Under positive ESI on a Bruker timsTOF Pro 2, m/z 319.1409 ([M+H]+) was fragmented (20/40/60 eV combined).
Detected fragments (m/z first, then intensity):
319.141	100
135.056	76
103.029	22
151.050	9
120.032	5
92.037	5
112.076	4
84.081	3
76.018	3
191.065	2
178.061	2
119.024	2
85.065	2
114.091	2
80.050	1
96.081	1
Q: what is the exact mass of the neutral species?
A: 318.1328
Q: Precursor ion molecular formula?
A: C15H19N4O4+
Q: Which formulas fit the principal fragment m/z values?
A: 151.050 C7H7N2O2+, 135.056 C7H7N2O+, 120.032 C6H4N2O+, 112.076 C6H10NO+, 84.081 C5H10N+, 76.018 C5H2N+
Q: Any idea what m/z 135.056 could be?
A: C7H7N2O+
Q: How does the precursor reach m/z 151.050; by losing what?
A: C8H12N2O2
Q: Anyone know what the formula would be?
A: C15H18N4O4
Q: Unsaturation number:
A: 9
Q: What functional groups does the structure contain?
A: lactam; alcohol; methoxy; pyridine
Q: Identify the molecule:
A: 3-hydroxy-1-{[3-(2-methoxypyridin-4-yl)-1,2,4-oxadiazol-5-yl]methyl}azepan-2-one
Q: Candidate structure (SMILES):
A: COc1cc(-c2noc(CN3CCCCC(O)C3=O)n2)ccn1
